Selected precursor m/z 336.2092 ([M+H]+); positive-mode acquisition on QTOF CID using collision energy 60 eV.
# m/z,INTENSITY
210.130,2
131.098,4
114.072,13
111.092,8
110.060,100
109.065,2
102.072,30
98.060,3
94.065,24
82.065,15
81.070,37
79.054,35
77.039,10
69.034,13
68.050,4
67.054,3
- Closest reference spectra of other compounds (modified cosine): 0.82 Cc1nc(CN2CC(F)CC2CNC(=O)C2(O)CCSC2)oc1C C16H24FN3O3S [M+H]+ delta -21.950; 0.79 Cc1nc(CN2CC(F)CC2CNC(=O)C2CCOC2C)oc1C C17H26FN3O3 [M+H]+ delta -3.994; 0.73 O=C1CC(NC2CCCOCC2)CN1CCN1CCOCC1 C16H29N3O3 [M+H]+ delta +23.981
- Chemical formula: C18H26FN3O2
- Proposed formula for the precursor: C18H27FN3O2+
- From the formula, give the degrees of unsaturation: 7
- Suggested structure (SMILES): Cc1nc(CN2CC(F)CC2CNC(=O)C2CC2C2CC2)oc1C
